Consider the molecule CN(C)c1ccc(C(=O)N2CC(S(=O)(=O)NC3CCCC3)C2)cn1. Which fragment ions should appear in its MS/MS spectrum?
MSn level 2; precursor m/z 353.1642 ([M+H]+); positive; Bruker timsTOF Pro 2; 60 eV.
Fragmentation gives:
High (above 30% of base peak): 121.077; 122.084; 190.098. Mid (5-30%): 94.065; 107.061; 135.056; 147.056; 149.071; 151.088; 163.074; 175.075; 178.098.
